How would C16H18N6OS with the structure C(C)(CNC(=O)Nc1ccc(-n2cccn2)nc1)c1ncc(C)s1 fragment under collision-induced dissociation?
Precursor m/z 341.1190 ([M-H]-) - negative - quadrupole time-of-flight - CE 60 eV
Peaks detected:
# above 30% of base peak
158.059, 159.068 [C8H7N4-]
# 5-30%
118.041 [C6H4N3-]
# below 5%
107.048, 91.030 [C5H3N2-], 160.077
CCS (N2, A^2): 190.1
